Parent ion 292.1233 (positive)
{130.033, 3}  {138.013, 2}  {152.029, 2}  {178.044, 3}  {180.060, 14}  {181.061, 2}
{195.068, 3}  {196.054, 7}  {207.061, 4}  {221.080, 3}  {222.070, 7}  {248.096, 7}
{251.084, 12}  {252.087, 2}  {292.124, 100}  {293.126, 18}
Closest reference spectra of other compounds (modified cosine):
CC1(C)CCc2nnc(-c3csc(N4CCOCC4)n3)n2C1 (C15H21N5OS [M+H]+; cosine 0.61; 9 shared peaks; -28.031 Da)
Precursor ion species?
[M+H]+
What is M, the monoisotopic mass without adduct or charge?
291.1154
Possible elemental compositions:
C13H17N5OS (+2.2 ppm), C10H15F6N3 (-3.4 ppm), C18H14FN3 (-4.0 ppm), C14H18N3O2P (+8.1 ppm); 26 CHNOPSFCl formulas within 10 ppm
Proposed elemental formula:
C13H17N5OS
Top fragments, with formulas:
251.084 C10H13N5OS+; 248.096 C11H14N5S+
Report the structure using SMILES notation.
c1sc(N2CCOCC2)nc1-c1nnc2n1CCCC2
Putative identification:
4-(4-{5H,6H,7H,8H-[1,2,4]triazolo[4,3-a]pyridin-3-yl}-1,3-thiazol-2-yl)morpholine
Which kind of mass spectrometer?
Bruker timsTOF Pro 2
CE:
40 eV
CCS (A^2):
167.2
